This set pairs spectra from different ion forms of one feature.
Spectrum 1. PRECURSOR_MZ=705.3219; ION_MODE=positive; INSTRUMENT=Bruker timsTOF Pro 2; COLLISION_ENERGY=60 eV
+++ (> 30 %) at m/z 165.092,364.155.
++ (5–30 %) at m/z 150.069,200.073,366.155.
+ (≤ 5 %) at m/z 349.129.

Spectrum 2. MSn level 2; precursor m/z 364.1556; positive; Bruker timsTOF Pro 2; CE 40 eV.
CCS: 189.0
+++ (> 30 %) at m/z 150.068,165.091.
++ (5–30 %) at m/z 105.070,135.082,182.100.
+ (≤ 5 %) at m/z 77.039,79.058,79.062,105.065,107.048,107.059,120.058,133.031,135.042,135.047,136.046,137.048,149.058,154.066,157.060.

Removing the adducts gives 341.1663 from 705.3219 as [2M+Na]+; 341.1664 from 364.1556 as [M+Na]+.
What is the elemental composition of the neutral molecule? C17H27NO4S. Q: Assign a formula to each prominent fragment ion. from the [M+Na]+ precursor, 165.091 C10H13O2+; 150.068 C9H10O2+; 135.082 C9H11O+; 135.047 C5H11O2S+; 105.070 C8H9+. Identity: 1-cyclohexyl-N-[1-(2,5-dimethoxyphenyl)ethyl]methanesulfonamide. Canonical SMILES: COc1ccc(OC)c(C(C)NS(=O)(=O)CC2CCCCC2)c1.
